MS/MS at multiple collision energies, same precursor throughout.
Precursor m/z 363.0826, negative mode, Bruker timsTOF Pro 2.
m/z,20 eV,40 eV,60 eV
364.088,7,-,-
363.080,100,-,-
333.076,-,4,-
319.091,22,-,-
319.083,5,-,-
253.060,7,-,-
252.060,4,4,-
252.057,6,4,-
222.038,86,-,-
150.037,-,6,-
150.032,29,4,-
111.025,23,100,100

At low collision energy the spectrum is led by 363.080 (C17H16FN2O4S-); at high energy, 111.025 (C6H4FO-) takes over.
Adduct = [M-H]-
Fragments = 319.091 C16H16FN2O2S-, 111.025 C6H4FO-
Formula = C17H17FN2O4S
Smiles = c1(COc2ccc(F)cc2)nc(C)c(C(=O)N2CCC(C(=O)O)C2)s1
